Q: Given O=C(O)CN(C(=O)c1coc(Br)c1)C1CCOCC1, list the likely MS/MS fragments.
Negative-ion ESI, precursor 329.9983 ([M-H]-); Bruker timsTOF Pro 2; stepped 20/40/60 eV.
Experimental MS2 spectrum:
m/z        Abundance  ion
================================
78.920     100        Br-
206.083    6          C11H12NO3-
286.009    45         C11H13BrNO3-
329.999    77         C12H13BrNO5-
CCS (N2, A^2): 167.5
